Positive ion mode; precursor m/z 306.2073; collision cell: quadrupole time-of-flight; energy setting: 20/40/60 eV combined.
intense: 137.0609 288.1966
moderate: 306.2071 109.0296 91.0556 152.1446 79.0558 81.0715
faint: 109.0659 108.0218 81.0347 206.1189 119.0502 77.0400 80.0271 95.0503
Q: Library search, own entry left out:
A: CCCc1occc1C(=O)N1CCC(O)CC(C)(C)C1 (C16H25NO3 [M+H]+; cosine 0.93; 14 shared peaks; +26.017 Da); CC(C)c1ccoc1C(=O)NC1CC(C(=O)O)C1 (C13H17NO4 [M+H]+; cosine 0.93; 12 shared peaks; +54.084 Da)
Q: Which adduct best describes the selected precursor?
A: [M+H]+
Q: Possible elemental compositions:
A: C18H27NO3 (+3.0 ppm), C16H29F2NS (+3.8 ppm), C12H28N5O2P (+6.4 ppm), C11H24FN7O2 (+8.1 ppm), C13H25F2N5O (-8.8 ppm); 10 CHNOPSFCl formulas within 10 ppm
Q: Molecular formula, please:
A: C18H27NO3
Q: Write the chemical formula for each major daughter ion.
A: 288.1966 C18H26NO2+; 137.0609 C8H9O2+; 109.0296 C6H5O2+
Q: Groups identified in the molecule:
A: amide, alcohol, pyrrolidine, furan
Q: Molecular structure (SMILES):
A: o1ccc(C(=O)N2CCCC2C2CCCCC2O)c1CCC
